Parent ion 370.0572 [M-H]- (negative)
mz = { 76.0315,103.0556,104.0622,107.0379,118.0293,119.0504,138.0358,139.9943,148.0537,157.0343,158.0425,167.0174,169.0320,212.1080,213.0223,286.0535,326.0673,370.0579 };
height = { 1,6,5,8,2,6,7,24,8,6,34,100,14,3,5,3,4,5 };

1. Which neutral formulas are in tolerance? C16H15F2NO5S (+1.6 ppm), C11H10F5N5O4 (-2.2 ppm), C9H15F5N3O5P (-6.7 ppm), C11H19ClF4NO4P (-8.5 ppm), C11H13ClF3N5O4 (+9.9 ppm); 143 CHNOPSFCl formulas within 10 ppm
2. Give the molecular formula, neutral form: C16H15F2NO5S
3. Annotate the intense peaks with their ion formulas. 167.0174 C8H7O2S-; 158.0425 C7H6F2NO-; 139.9943 C6H4O2S-
4. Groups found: carboxylic acid; aniline nitrogen; sulfonamide; benzene ring
5. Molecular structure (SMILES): O=C(O)CCc1ccc(S(=O)(=O)Nc2ccc(OC(F)F)cc2)cc1
6. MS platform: Bruker timsTOF Pro 2
7. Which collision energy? 40 eV
8. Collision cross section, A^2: 169.8
